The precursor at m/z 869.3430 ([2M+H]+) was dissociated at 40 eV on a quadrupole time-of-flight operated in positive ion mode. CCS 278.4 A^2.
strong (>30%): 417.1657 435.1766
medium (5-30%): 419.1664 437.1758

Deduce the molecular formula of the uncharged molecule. C22H27FN2O4S. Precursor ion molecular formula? C44H55F2N4O8S2+.
